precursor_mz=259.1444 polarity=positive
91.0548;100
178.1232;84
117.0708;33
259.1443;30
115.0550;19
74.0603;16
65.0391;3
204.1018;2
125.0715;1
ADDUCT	[M+H]+
NEUTRAL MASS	258.1368
FORMULA	C15H18N2O2
PRECURSOR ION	C15H19N2O2+
DIAGNOSTIC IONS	91.0548 = benzyl/tropylium
SMILES	C(c1ccccc1)C1CN(C(=O)NCC#C)CCO1
INSTRUMENT	Bruker timsTOF Pro 2
COLLISION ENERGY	stepped 20/40/60 eV
CCS	156.4
